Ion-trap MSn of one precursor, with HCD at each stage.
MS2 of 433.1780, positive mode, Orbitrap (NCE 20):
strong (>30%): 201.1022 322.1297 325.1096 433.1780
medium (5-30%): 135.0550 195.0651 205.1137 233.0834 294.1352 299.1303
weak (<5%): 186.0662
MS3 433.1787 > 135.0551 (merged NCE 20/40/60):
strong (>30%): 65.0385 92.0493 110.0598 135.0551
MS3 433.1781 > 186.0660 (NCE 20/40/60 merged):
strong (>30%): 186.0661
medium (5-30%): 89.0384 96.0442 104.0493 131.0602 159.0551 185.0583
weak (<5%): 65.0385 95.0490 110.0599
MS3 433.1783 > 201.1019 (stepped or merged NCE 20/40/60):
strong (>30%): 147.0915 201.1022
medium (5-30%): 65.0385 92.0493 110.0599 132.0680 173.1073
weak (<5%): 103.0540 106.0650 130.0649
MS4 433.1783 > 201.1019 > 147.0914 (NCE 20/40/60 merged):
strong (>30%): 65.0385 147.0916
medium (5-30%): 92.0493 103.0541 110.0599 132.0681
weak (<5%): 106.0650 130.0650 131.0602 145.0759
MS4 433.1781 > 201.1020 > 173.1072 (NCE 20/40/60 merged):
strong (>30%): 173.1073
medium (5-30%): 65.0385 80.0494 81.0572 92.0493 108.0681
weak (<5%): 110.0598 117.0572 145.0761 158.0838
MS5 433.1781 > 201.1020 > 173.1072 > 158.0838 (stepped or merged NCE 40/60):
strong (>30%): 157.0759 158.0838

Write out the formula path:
C23H22FN6O2+ -(C16H15FN4O)-> C7H7N2O+
C23H22FN6O2+ -(C13H14FN3O)-> C10H8N3O+
C23H22FN6O2+ -(C11H9FN4O)-> C12H13N2O+ -(C3H2O)-> C9H11N2+
C23H22FN6O2+ -(C11H9FN4O)-> C12H13N2O+ -(CO)-> C11H13N2+ -(CH3)-> C10H10N2+
- Which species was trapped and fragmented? [M+H]+
- Best-fit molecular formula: C23H21FN6O2
- 2D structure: Cc1cccc(NC(=O)C2CCCN(c3ncnc4onc(-c5ccc(F)cc5)c34)C2)n1
- Assigned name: 1-[3-(4-fluorophenyl)-[1,2]oxazolo[5,4-d]pyrimidin-4-yl]-N-(6-methylpyridin-2-yl)piperidine-3-carboxamide
